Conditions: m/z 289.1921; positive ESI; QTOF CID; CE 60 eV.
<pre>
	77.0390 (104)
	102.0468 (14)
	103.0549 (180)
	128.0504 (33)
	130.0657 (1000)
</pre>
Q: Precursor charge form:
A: [M+H]+
Q: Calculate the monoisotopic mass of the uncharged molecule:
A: 288.1838
Q: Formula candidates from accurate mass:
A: C17H24N2O2 (+3.6 ppm), C7H22F2N8O2 (+5.0 ppm), C14H28N2O2S (-8.1 ppm); 12 CHNOPSFCl formulas within 10 ppm
Q: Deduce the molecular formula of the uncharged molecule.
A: C17H24N2O2
Q: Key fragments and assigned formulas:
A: 130.0657 C9H8N+, 128.0504 C9H6N+, 77.0390 C6H5+
Q: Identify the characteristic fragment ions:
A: 77.0390 = phenyl
Q: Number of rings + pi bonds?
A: 7
Q: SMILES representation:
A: CN(Cc1ccc2cc[nH]c2c1)CC(O)C1(O)CCCC1
